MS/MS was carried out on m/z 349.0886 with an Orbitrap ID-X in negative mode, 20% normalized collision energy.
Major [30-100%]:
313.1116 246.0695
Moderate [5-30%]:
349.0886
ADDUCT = [M+Cl]-
FORMULA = C16H18N4OS
FRAGMENTS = 313.1116 C16H17N4OS-
NEUTRAL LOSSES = ClH (hydrogen chloride) to 313.1116
GROUPS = amide; thiophene; imidazole
SMILES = C(C(=O)NCCc1cnc[nH]1)C(c1ccsc1)n1cccc1
